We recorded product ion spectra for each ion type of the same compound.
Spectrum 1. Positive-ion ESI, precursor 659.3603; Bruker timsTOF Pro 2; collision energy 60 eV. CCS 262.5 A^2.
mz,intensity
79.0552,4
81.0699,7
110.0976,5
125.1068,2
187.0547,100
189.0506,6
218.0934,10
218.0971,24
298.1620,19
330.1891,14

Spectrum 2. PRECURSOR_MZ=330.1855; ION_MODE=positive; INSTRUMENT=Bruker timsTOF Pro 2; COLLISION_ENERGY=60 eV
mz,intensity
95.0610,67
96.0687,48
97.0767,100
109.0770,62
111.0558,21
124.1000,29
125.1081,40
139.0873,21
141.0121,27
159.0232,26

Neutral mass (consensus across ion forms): 329.1765 from 659.3603 as [2M+H]+, 329.1782 from 330.1855 as [M+H]+
What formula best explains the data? C15H27N3O3S. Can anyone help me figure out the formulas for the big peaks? from the [2M+H]+ precursor, 110.0976 C7H12N+, 81.0699 C6H9+, 79.0552 C6H7+. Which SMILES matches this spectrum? CCn1nc(C)c(S(=O)(=O)N(C)C2CCC(OC)CC2)c1C.
